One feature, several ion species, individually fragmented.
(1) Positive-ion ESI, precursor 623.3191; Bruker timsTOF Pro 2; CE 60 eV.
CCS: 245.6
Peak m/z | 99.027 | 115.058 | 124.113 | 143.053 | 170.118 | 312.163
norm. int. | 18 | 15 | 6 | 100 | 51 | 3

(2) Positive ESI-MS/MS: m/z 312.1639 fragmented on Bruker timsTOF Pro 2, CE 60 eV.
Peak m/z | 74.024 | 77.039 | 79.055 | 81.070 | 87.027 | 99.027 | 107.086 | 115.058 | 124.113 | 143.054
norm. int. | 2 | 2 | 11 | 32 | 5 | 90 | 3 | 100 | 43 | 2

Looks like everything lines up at 311.1559 from 623.3191 as [2M+H]+; 311.1566 from 312.1639 as [M+H]+ neutral.
FORMULA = C16H25NO3S
FRAGMENTS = from the [2M+H]+ precursor, 170.118 C9H16NO2+, 143.053 C7H11OS+, 124.113 C8H14N+, 115.058 C6H11S+, 99.027 C5H7S+
SMILES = O=C(O)C1CC2CCCCC2N1C(=O)CC1CCSCC1
NAME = 1-[2-(thian-4-yl)acetyl]-octahydro-1H-indole-2-carboxylic acid
